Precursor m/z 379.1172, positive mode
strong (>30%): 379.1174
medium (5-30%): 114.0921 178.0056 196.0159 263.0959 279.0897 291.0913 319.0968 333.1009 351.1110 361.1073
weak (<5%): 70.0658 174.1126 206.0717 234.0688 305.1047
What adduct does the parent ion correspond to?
[M+H]+
Monoisotopic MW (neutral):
378.1095
MolecularFormula:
C17H19ClN4O4
Major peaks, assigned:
361.1073 C17H18ClN4O3+; 319.0968 C15H16ClN4O2+; 174.1126 C8H16NO3+; 114.0921 C6H12NO+
Deduced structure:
O=C(O)CCN(CC1CCCO1)C(=O)c1cn(-c2ccccc2Cl)nn1
MS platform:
Bruker timsTOF Pro 2
Which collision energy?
20 eV
Collision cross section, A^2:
271.5
